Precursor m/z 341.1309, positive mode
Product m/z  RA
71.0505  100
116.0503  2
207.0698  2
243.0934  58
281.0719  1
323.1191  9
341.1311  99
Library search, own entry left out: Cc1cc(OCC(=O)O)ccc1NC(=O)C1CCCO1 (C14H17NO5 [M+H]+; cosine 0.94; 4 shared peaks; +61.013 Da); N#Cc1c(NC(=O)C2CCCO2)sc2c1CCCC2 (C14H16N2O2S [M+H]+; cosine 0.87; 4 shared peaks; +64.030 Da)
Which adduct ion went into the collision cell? [M+H]+
Neutral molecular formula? C19H17FN2O3
Which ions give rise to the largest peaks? 323.1191 C19H16FN2O2+; 243.0934 C14H12FN2O+; 71.0505 C4H7O+
Losses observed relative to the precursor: H2O (water) to 323.1191
Connectivity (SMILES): c1cc(C#N)cc(COc2ccc(NC(=O)C3CCCO3)cc2F)c1
Which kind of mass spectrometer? Bruker timsTOF Pro 2
Energy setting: 20 eV
